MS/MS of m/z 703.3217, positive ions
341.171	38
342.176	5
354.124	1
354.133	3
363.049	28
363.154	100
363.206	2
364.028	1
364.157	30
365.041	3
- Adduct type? [2M+Na]+
- Identify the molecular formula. C17H20N6O2
- Note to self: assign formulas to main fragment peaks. 363.154 C17H20N6NaO2+
- Instrument: Bruker timsTOF Pro 2
- Collision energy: 20 eV
- Collision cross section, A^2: 245.6
